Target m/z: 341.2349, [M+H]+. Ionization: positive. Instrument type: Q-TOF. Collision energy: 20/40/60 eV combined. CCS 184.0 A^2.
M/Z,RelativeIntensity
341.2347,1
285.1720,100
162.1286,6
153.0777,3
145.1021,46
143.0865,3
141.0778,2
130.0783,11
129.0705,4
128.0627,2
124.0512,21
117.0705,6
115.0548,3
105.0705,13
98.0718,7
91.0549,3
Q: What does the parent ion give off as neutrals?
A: C4H8 (butene) to 285.1720
Q: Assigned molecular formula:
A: C20H28N4O
Q: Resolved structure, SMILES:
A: Cc1ccc(C2CCCN2C(=O)Nc2cc(C)nn2C(C)(C)C)cc1
